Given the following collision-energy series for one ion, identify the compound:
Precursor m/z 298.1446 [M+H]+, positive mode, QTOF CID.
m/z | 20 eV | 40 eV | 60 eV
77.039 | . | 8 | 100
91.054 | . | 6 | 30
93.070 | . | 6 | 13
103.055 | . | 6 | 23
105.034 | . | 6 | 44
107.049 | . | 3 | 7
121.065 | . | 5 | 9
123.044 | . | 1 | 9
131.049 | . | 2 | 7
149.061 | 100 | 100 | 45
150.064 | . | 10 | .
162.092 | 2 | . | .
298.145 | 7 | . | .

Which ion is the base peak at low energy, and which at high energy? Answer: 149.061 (C9H9O2+) and 77.039 (C6H5+), respectively.
- Peak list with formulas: 149.061 C9H9O2+, 105.034 C7H5O+, 103.055 C8H7+, 93.070 C7H9+, 91.054 C7H7+, 77.039 C6H5+
- Predicted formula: C18H19NO3
- Output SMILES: c1ccc2c(c1)CC(CNCc1cccc3c1OCCO3)O2
- Identify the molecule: [(2,3-dihydro-1,4-benzodioxin-5-yl)methyl][(2,3-dihydro-1-benzofuran-2-yl)methyl]amine
